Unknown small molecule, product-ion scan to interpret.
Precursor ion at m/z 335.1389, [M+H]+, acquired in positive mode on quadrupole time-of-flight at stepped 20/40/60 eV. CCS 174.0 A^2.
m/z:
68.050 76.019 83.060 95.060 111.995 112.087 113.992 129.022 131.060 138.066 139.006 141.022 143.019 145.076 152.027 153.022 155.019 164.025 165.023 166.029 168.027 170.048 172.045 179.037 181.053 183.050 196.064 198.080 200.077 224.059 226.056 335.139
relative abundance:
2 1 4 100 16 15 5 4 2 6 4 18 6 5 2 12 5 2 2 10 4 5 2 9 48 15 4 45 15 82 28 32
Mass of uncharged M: 334.1309. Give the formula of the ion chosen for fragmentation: C15H20ClN6O+. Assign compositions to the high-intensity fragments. 224.059 C10H11ClN3O+; 198.080 C9H13ClN3+; 181.053 C9H10ClN2+; 141.022 C6H6ClN2+; 95.060 C5H7N2+. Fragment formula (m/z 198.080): C9H13ClN3+. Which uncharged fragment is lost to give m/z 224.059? C5H9N3. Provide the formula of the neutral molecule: C15H19ClN6O. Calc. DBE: 9. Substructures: urea, pyridine, pyrrolidine, pyrazole, aryl chloride. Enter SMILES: Cn1nccc1CNC(=O)NC1CCN(c2ncccc2Cl)C1.
